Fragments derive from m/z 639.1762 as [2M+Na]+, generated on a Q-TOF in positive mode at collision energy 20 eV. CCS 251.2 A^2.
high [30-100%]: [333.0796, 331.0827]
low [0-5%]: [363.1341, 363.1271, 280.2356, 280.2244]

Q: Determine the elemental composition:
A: C15H17ClN2O3
